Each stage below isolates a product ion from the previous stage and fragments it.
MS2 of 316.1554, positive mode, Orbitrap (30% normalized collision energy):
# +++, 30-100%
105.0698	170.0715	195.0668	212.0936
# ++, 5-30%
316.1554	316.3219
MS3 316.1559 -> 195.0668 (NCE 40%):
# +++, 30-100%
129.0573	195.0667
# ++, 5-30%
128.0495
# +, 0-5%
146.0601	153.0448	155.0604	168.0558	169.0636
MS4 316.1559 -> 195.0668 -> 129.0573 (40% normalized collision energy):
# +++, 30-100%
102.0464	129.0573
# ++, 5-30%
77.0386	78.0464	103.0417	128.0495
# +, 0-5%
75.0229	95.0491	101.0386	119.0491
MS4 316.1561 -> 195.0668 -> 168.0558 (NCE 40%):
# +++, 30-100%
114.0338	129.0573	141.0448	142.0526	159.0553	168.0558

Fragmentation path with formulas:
C19H18N5+ -(C8H11N)-> C11H7N4+ -(C2N3)-> C9H7N+
C19H18N5+ -(C8H11N)-> C11H7N4+ -(CHN)-> C10H6N3+
Precursor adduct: [M+H]+
Which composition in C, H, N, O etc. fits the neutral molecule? C19H17N5
Top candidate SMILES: CC(N=C(NC#N)Nc1cccc2ncccc12)c1ccccc1
